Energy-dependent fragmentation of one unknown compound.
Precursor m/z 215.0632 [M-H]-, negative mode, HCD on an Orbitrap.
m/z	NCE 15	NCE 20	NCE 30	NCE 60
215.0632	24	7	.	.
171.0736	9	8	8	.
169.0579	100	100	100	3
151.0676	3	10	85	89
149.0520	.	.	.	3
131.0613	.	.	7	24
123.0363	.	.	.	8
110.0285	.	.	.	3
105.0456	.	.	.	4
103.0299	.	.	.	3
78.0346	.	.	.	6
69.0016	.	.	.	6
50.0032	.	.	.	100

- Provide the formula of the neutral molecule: C9H10F2N2O2
- Deduced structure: OC(=O)c1c(C(F)F)nc2n1CCCC2
